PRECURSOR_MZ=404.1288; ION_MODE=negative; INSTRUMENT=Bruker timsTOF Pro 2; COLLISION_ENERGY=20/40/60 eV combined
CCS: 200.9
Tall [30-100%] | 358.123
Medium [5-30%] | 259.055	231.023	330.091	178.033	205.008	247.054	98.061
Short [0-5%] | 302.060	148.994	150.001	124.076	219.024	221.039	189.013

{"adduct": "[M+HCOO]-", "neutral_mass": "359.1304", "precursor_ion": "C19H22N3O5S-", "fragments": "358.123 C18H20N3O3S-; 259.055 C13H11N2O2S-; 231.023 C11H7N2O2S-", "neutral_losses": "CH2O2 (formic acid from the adduct) to 358.123", "formula": "C18H21N3O3S", "rdbe": "10", "groups": "amide; lactam; thioether; benzene ring", "smiles": "O=C1CCSc2ccc(C(=O)N3CC(NC(=O)C4CCC4)C3)cc2N1"}
